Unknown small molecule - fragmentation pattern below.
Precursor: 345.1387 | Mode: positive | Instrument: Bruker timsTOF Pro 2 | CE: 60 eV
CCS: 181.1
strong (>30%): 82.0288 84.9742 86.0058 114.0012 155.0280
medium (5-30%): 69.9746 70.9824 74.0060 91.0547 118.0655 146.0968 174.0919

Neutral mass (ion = [M+H]+): 345.1387 - 1.0073 = 344.1314 Da.
The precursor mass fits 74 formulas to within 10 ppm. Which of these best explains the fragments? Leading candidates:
C14H21FN4O3S -1.2 ppm, 100%
C17H20N4O2S +2.1 ppm, 100%
C15H25N2O3PS -2.7 ppm, 100%
C16H25ClN2O2S -3.2 ppm, 100%
C12H20F4N4OS +5.9 ppm, 91%
Result: C17H20N4O2S (+2.1 ppm, RDBE 10). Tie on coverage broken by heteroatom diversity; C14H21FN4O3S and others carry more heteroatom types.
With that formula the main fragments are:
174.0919 C11H12NO+, loss of C6H9N3OS
155.0280 C6H7N2OS+, loss of C11H14N2O
146.0968 C10H12N+, loss of C7H9N3O2S
118.0655 C8H8N+, loss of C9H13N3O2S
91.0547 C7H7+, loss of C10H14N4O2S; benzyl/tropylium
82.0288 C4H4NO+, loss of C13H17N3OS
Fragment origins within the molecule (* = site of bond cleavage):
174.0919 *Cc1cccc(N2CCCC2=O)c1
155.0280 *C(=O)c1c(C)nsc1NC
91.0547 *Cc1cccc(*)c1
82.0288 *N1CCCC1=O
Confirmed: CNc1snc(C)c1C(=O)NCc1cccc(N2CCCC2=O)c1 (C17H20N4O2S).
